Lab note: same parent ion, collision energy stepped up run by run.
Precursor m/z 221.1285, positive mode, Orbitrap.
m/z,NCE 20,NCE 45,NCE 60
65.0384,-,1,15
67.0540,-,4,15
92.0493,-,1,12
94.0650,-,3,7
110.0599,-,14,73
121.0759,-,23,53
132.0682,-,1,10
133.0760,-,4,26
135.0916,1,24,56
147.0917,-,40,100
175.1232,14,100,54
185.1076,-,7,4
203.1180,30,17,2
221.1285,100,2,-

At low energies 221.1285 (C12H17N2O2+) dominates the spectrum; 147.0917 (C9H11N2+) does so at high energies.
Adduct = [M+H]+
Formula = C12H16N2O2
Name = 1-(5-METHYLPYRIDIN-2-YL)PIPERIDINE-3-CARBOXYLIC ACID
Smiles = Cc1ccc(N2CCCC(C(=O)O)C2)nc1
